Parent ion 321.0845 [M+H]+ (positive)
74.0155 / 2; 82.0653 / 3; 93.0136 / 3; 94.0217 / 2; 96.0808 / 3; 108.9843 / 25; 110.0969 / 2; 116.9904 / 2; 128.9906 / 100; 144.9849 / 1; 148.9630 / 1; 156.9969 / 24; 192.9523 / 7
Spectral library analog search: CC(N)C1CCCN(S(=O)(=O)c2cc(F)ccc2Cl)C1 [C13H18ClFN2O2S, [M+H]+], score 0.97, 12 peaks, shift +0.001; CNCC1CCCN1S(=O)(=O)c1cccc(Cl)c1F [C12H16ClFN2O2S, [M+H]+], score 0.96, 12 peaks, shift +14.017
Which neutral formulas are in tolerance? C11H9FN8O3 (-2.9 ppm), C13H18ClFN2O2S (+3.3 ppm), C9H17FO11 (+5.4 ppm), C14H19ClFO3P (+8.7 ppm); 81 CHNOPSFCl formulas within 10 ppm
Which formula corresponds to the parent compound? C13H18ClFN2O2S
Elucidated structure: CC(N)C1CCCN(S(=O)(=O)c2cccc(Cl)c2F)C1
Name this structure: 1-[1-(3-chloro-2-fluorobenzenesulfonyl)piperidin-3-yl]ethan-1-amine
Which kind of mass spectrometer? Bruker timsTOF Pro 2
Collision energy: 60 eV
CCS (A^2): 169.5
